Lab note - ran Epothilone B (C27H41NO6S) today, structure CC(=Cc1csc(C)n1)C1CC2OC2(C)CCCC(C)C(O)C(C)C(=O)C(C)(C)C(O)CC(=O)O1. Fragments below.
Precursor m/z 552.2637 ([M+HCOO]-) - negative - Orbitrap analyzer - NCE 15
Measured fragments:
mz,intensity
44.9980,25
378.1731,9
406.1676,77
506.2565,100
552.2610,21
